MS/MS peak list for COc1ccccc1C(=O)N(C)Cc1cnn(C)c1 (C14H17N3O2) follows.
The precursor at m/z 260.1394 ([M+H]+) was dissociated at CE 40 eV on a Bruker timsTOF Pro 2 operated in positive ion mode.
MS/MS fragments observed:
strong (>30%): 95.0607 [C5H7N2+] 135.0444 [C8H7O2+]
medium (5-30%): 77.0388 [C6H5+]
CCS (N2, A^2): 158.5
